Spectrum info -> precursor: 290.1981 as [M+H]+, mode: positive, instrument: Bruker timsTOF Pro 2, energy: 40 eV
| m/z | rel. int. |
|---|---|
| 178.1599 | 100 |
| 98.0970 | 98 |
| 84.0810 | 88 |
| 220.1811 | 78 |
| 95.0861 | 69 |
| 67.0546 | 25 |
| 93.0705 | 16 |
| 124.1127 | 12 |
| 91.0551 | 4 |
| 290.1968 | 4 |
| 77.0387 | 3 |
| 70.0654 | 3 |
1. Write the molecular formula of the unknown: C15H23N5O
2. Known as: 1-{1-[(cyclohex-3-en-1-yl)methyl]piperidin-3-yl}-1H-1,2,4-triazole-3-carboxamide
3. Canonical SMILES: NC(=O)c1ncn(C2CCCN(CC3CC=CCC3)C2)n1
